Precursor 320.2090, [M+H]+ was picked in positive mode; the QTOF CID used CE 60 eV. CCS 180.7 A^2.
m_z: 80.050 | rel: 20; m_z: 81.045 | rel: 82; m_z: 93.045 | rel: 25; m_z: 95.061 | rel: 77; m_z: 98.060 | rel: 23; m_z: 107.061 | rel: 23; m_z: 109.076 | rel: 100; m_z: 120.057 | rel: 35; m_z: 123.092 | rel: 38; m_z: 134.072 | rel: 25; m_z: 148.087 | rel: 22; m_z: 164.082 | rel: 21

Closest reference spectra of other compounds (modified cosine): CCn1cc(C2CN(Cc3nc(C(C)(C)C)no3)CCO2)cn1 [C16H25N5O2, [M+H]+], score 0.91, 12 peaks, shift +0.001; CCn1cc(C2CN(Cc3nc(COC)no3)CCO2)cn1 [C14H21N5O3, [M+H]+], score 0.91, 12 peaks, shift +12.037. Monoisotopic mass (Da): 319.2008. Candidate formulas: C16H25N5O2 (+2.8 ppm), C13H29N5O2S (-7.7 ppm), C11H23F2N9 (-8.5 ppm); 12 CHNOPSFCl formulas within 10 ppm. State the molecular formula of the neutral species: C16H25N5O2. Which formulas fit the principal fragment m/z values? 134.072 C7H8N3+; 123.092 C7H11N2+; 120.057 C6H6N3+; 109.076 C6H9N2+; 98.060 C5H8NO+; 95.061 C5H7N2+; 93.045 C5H5N2+; 81.045 C4H5N2+. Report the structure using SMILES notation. CCn1cc(C2CN(Cc3nc(CC(C)C)no3)CCO2)cn1.
